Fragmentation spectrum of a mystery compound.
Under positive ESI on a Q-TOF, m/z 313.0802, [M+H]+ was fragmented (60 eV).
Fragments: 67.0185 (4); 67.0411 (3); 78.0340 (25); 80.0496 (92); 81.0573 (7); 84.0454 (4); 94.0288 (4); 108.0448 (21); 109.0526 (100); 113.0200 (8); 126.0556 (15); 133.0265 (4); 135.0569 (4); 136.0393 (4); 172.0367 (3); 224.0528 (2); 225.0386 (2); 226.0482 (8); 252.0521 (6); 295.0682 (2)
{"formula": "C14H11F3N2O3", "smiles": "c1c(C(=O)Nc2cc(C(F)(F)F)ccc2O)ccn(C)c1=O"}
